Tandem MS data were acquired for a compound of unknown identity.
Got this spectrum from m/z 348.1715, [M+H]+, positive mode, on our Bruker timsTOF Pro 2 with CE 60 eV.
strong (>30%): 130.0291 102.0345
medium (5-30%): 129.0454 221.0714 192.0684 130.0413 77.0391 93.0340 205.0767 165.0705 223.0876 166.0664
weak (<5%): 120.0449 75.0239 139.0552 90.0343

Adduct [M+H]+ -> M = 348.1715 - 1.0073 = 347.1642 Da
52 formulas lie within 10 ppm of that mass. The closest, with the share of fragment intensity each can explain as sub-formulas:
C18H22FN3O3 -0.9 ppm, 85%
C21H21N3O2 +2.4 ppm, 100%
C16H22ClN7 +4.9 ppm, 82%
C14H18FN9O +6.9 ppm, 92%
C18H25N3O2S -7.3 ppm, 85%
The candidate C21H21N3O2 wins on explained fragment intensity; error +2.4 ppm, RDBE 13.
Major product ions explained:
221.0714 C14H9N2O+, loss of C7H13NO
205.0767 C14H9N2+, loss of C7H13NO2
192.0684 C13H8N2+, loss of C8H14NO2
130.0291 C8H4NO+, loss of C13H18N2O
129.0454 C8H5N2+, loss of C13H17NO2
93.0340 C6H5O+, loss of C15H17N3O
77.0391 C6H5+, loss of C15H17N3O2; phenyl
Pieces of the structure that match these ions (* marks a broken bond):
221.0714 *c1nn(-c2ccccc2)c(=O)c2ccccc12
77.0391 *c1ccccc1
Confirmed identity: N-(cyclopentylmethyl)-4-oxo-3-phenyl-3,4-dihydrophthalazine-1-carboxamide, C21H21N3O2, O=C(NCC1CCCC1)c1nn(-c2ccccc2)c(=O)c2ccccc12
